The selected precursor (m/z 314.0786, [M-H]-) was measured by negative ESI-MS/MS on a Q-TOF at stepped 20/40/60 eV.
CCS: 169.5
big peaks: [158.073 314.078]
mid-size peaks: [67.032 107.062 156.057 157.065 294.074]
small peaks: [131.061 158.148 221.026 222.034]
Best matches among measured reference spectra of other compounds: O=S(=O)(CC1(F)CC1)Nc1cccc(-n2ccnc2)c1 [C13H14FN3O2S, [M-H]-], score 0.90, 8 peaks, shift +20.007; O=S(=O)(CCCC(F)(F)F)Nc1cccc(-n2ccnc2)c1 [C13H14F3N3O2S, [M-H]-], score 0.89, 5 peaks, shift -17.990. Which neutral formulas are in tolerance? C13H15F2N3O2S (+1.8 ppm), C10H14ClN7O3 (+3.8 ppm), C13H18NO6P (-4.1 ppm), C10H14ClF4N5 (-4.8 ppm); 52 CHNOPSFCl formulas within 10 ppm. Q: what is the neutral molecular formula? C13H15F2N3O2S. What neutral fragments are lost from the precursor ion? FH (hydrogen fluoride) to 294.074. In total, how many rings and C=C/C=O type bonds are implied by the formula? 7. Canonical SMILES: CC(F)(F)CCS(=O)(=O)Nc1cccc(-n2ccnc2)c1.
